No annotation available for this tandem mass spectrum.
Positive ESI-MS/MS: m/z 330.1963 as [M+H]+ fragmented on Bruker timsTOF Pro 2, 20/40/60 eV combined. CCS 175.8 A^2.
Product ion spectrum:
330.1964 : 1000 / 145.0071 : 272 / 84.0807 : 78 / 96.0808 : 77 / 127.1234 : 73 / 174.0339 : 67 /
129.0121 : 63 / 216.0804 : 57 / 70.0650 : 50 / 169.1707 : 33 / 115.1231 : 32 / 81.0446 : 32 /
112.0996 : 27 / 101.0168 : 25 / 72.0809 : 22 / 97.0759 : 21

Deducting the [M+H]+ adduct from the precursor gives 330.1963 - 1.0073 = 329.1890 Da.
The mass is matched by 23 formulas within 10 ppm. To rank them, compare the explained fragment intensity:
C14H27N5O2S +1.5 ppm, 93%
C14H24F5N3 0.0 ppm, 87%
C12H29FN3O4P +3.2 ppm, 86%
C22H23N3 -0.5 ppm, 61%
C12H21F2N9 +0.7 ppm, 61%
Checked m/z 101.0168 again - fits C3H5N2S+ under C14H27N5O2S, nothing fits under C14H24F5N3.
With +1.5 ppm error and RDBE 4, C14H27N5O2S fits the fragments better than the alternatives.
Which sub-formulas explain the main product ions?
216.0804 C8H14N3O2S+, loss of C6H14N2
169.1707 C10H21N2+, loss of C4H7N3O2S
145.0071 C4H5N2O2S+, loss of C10H23N3
129.0121 C4H5N2OS+, loss of C10H23N3O
127.1234 C7H15N2+, loss of C7H13N3O2S
115.1231 C6H15N2+, loss of C8H13N3O2S
96.0808 C6H10N+, loss of C8H18N4O2S
84.0807 C5H10N+, loss of C9H18N4O2S
70.0650 C4H8N+, loss of C10H20N4O2S
Fragment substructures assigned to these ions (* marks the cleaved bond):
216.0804 *CC(C)CNS(=O)(=O)c1cn(C)cn1
169.1707 *CC(C)CN1CCN(CC)CC1
145.0071 *S(=O)(=O)c1cn(C)cn1
127.1234 *CN1CCN(CC)CC1
These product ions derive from CCN1CCN(CC(C)CNS(=O)(=O)c2cn(C)cn2)CC1, molecular formula C14H27N5O2S.
This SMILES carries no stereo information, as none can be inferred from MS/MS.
